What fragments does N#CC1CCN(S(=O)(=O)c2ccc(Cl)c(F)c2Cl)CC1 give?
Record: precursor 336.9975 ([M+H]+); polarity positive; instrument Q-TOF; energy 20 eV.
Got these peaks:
83.0728:14 109.0761:90 110.0833:49 173.0373:8 226.9139:65 336.9984:100
